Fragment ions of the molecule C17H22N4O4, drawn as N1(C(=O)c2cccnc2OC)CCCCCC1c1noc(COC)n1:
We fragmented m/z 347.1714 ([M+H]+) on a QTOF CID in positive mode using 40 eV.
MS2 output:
BEGIN PEAKS
78.033 [9]
80.049 [3]
98.097 [4]
106.027 [3]
108.045 [3]
122.025 [7]
136.040 [100]
291.112 [3]
END PEAKS
